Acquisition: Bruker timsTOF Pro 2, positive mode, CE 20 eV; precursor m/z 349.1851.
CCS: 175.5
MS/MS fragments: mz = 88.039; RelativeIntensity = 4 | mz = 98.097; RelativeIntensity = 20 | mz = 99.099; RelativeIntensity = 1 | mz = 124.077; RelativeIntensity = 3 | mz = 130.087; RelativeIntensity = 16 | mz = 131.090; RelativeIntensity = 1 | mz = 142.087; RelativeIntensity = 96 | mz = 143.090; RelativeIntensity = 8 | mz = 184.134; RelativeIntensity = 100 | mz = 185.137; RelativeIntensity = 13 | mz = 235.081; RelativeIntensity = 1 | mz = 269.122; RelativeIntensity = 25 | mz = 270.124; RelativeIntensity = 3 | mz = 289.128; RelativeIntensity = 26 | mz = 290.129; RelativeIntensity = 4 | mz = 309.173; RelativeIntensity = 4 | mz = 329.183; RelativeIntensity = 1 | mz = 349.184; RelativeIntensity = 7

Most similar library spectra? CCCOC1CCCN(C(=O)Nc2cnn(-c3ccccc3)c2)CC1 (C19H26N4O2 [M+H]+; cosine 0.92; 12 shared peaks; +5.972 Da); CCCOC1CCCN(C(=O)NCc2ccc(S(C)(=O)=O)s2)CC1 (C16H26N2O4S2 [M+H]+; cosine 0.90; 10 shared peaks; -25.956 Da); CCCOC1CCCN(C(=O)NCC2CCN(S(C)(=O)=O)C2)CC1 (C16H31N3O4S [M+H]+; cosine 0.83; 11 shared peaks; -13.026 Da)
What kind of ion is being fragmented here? [M+H]+
Mass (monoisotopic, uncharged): 348.1773
Possible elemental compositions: C15H23F3N4O2 (+1.5 ppm), C11H25N8O3P (-2.6 ppm), C8H20F4N10O (+5.9 ppm), C18H20N8 (-9.4 ppm); 43 CHNOPSFCl formulas within 10 ppm
Anyone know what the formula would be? C15H23F3N4O2
Molecular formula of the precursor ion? C15H24F3N4O2+
Annotate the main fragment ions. 289.128 C12H16F3N4O+, 184.134 C10H18NO2+, 142.087 C7H12NO2+
Resolved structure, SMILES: FC(F)(F)c1nn(C)cc1NC(=O)N1CCCC(OCCC)CC1
